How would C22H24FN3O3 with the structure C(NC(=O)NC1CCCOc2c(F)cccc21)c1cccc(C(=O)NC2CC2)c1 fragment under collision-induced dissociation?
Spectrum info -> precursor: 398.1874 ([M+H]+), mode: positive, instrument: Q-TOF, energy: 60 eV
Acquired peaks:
89.039 100 / 125.040 84 = C7H6FO+ / 160.038 80 / 109.045 61 = C7H6F+ / 160.042 60 / 145.071 35 / 77.040 35 / 127.052 32
